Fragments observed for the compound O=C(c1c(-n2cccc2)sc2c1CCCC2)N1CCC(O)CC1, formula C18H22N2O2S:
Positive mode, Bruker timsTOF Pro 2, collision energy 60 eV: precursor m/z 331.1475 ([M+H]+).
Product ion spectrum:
above 30% of base peak | 202.0629 187.0461 174.0383 168.0819 167.0739 154.0664
5-30% | 200.0539 186.0385 173.0304 135.0275 110.0068 91.0548
